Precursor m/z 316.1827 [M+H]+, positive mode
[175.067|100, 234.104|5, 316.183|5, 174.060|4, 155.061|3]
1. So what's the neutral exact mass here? 315.1747
2. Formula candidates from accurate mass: C9H25N5O7 (+0.1 ppm), C18H22FN3O (+2.3 ppm), C12H24F3N3O3 (-4.9 ppm); 23 CHNOPSFCl formulas within 10 ppm
3. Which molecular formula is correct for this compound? C18H22FN3O
4. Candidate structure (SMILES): CN(C(=O)CNc1ccnc2cc(F)ccc12)C1CCCCC1
5. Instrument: Bruker timsTOF Pro 2
6. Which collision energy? 40 eV
7. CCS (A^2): 181.4
